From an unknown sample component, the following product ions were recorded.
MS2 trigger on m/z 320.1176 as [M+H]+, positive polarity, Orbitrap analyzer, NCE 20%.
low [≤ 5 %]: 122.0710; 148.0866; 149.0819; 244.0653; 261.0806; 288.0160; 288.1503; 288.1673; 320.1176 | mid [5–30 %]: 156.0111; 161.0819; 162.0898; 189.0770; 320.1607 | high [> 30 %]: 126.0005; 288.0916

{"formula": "C14H17N5O2S", "smiles": "COCc1ncsc1C(=O)N1CCN(c2cnccn2)CC1"}
